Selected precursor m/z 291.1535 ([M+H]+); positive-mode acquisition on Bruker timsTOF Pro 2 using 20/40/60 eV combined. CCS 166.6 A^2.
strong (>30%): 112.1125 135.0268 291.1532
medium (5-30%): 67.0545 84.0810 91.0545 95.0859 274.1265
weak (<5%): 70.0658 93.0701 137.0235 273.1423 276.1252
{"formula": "C16H22N2OS", "groups": "amide; primary amine; thioether; benzene ring; piperidine", "smiles": "CC(N)C1CCCCN1C(=O)C1CSc2ccccc21"}
